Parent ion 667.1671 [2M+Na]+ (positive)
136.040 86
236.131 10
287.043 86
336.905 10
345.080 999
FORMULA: C14H15FN4O2S
PRECURSOR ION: C28H30F2N8NaO4S2+
INSTRUMENT: Bruker timsTOF Pro 2
COLLISION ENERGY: 40 eV
CCS: 231.1
